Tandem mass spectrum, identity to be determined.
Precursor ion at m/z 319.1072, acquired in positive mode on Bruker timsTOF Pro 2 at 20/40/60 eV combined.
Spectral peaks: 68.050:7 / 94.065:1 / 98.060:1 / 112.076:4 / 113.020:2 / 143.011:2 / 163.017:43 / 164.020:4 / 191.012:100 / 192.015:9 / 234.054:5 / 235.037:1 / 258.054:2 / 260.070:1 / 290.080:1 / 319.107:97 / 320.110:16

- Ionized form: [M+H]+
- Determine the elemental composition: C14H14F4N2O2
- Can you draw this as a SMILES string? O=C(c1cccc(C(F)(F)F)c1F)N1CCOC2CNCC21
- State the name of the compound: (4aR,7aS)-4-[2-fluoro-3-(trifluoromethyl)benzoyl]-octahydropyrrolo[3,4-b][1,4]oxazine
